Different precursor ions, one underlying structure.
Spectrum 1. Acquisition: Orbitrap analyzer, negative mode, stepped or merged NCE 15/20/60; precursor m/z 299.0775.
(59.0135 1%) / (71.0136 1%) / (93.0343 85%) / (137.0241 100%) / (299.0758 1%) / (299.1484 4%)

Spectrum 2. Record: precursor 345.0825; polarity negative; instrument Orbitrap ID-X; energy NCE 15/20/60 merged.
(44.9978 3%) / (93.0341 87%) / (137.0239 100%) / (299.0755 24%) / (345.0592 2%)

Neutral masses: 300.0848 from 299.0775 as [M-H]-, 300.0843 from 345.0825 as [M+HCOO]-.
Q: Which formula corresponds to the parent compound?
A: C13H16O8
Q: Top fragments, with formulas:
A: from the [M-H]- precursor, 137.0241 C7H5O3-; 93.0343 C6H5O-
Q: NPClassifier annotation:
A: Shikimates and Phenylpropanoids > Phenolic acids (C6-C1) > Simple phenolic acids
Q: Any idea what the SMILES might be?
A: O=C(O)c1ccc(OC2OC(CO)C(O)C(O)C2O)cc1
Q: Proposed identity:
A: 4-(beta-D-glucosyloxy)benzoic acid
Q: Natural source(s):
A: Pinus densiflora, Picea abies and others
